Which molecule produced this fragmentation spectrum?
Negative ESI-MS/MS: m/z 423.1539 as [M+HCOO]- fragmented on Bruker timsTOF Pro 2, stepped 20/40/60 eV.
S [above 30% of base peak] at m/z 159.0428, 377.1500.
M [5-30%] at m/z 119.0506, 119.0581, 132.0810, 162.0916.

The [M+HCOO]- assignment implies a neutral mass of 423.1539 - 44.9982 = 378.1557 Da.
Considering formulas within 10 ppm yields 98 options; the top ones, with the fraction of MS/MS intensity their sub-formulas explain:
C16H27ClN2O6 -0.2 ppm, 100%
C20H21F3N2O2 +0.5 ppm, 100%
C18H18N8O2 +1.1 ppm, 100%
Product-ion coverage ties C20H21F3N2O2 with C18H18N8O2; formula assigned as C20H21F3N2O2 (+0.5 ppm, RDBE 10).
The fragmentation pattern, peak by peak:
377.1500 C20H20F3N2O2-, loss of formic acid from the adduct (CH2O2)
162.0916 C10H12NO-, loss of C11H10F3NO3
159.0428 C8H6F3-, loss of C13H16N2O4
132.0810 C9H10N-, loss of C12H12F3NO4
119.0506 C8H7O-, loss of C13H15F3N2O3
So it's O=C(NCCc1ccccc1C(F)(F)F)N1CCOC(c2ccccc2)C1, which fits C20H21F3N2O2.
